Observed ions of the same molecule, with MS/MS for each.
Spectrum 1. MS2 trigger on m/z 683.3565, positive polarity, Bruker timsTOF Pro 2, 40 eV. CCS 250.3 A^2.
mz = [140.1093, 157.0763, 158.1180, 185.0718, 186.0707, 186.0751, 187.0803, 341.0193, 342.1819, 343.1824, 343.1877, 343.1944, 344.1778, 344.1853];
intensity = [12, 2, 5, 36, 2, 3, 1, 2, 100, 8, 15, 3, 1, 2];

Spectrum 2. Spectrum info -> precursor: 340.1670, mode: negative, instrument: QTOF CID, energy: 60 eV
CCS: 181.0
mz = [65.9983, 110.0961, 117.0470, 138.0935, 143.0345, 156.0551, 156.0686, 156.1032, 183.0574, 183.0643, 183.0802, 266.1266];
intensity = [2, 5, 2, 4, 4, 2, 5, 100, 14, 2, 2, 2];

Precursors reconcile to 341.1746 from 683.3565 as [2M+H]+, 341.1743 from 340.1670 as [M-H]-.
Anyone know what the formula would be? C19H23N3O3. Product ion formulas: from the [2M+H]+ precursor, 342.1819 C19H24N3O3+; 185.0718 C11H9N2O+; 158.1180 C8H16NO2+. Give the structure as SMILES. c1(CC(=O)N2CCCC(CCC(=O)O)C2)ccc(-n2cccn2)cc1. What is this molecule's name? 3-(1-{2-[4-(1H-pyrazol-1-yl)phenyl]acetyl}piperidin-3-yl)propanoic acid.
